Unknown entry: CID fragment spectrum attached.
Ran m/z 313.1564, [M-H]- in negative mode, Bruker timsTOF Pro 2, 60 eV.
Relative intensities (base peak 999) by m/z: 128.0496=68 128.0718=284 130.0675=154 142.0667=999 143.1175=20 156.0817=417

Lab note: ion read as [M-H]-, so M = 313.1564 + 1.0073 = 314.1637 Da.
My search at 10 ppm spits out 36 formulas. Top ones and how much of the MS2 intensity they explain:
C11H22N8OS -0.2 ppm, 100%
C18H22N2O3 +2.0 ppm, 99%
C8H20F2N8O3 +3.3 ppm, 100%
Tie-break: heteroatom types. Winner C18H22N2O3 (+2.0 ppm, RDBE 9); runner-up C11H22N8OS needs more element kinds.
MS2 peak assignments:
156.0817 C11H10N-, loss of C7H11NO3
142.0667 C10H8N-, loss of C8H13NO3
130.0675 C9H8N-, loss of C9H13NO3
128.0718 C6H10NO2-, loss of C12H11NO
128.0496 C9H6N-, loss of C9H15NO3
Structural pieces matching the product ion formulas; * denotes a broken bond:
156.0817 *CCc1cn(C)c2ccccc12
142.0667 *Cc1cn(C)c2ccccc12
130.0675 *c1cn(C)c2ccccc12
128.0718 *N1CCCC(C(=O)O)C1
Taken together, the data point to Cn1cc(CCC(=O)N2CCCC(C(=O)O)C2)c2ccccc21 (C18H22N2O3).
